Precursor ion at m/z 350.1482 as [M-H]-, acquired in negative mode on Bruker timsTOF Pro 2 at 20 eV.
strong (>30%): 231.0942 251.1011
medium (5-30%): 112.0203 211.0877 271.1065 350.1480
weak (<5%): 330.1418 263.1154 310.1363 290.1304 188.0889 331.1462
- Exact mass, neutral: 351.1558
- What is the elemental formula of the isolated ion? C18H19F3N3O-
- Annotated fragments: 271.1065 C13H14F3N2O-; 251.1011 C13H13F2N2O-; 231.0942 C13H12FN2O-
- Fragment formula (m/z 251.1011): C13H13F2N2O-
- Assign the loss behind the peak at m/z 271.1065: C5H5N
- Formula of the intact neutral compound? C18H20F3N3O
- Unsaturation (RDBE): 9
- What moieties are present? amide; tertiary amine; benzene ring; pyrrolidine; trifluoromethyl
- Name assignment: (3S,4S)-1-benzyl-N-[(1H-pyrrol-2-yl)methyl]-4-(trifluoromethyl)pyrrolidine-3-carboxamide
- Molecular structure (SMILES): O=C(NCc1ccc[nH]1)C1CN(Cc2ccccc2)CC1C(F)(F)F
